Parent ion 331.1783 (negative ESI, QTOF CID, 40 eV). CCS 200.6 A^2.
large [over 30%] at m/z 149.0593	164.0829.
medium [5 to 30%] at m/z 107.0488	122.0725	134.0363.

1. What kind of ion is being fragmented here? [M-H]-
2. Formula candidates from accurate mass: C9H26ClFN8O2 (+1.3 ppm), C17H24N4O3 (+2.2 ppm), C16H29ClN2O3 (-3.3 ppm), C12H25ClN8O (+4.8 ppm); 25 CHNOPSFCl formulas within 10 ppm
3. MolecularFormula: C17H24N4O3
4. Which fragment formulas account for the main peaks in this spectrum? 164.0829 C8H10N3O-, 149.0593 C9H9O2-, 134.0363 C6H4N3O-, 122.0725 C6H8N3-, 107.0488 C7H7O-
5. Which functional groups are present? amide, urea, pyridine
6. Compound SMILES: CC(=O)N(C)c1ccc(NC(=O)NC2CCCC3OCCC23)cn1
